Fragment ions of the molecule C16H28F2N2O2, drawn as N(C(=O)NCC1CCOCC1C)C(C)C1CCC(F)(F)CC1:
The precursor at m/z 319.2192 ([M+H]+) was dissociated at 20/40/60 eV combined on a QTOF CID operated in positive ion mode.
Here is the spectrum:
[113.097,999] = C7H13O+,
[130.124,833] = C7H16NO+,
[164.125,352] = C8H16F2N+,
[319.220,276] = C16H29F2N2O2+,
[95.086,167] = C7H11+,
[83.086,152] = C6H11+,
[299.213,103] = C16H28FN2O2+,
[156.103,90] = C8H14NO2+
CCS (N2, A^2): 177.4
